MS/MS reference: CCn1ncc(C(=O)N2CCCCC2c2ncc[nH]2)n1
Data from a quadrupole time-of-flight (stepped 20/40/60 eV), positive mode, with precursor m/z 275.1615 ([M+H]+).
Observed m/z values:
(69.0079, 5)
(81.0444, 11)
(84.0804, 16)
(96.0194, 37)
(107.0605, 11)
(119.0605, 8)
(124.0508, 80)
(135.0918, 31)
(192.0881, 13)
(206.1036, 16)
(207.1239, 7)
(275.1614, 100)
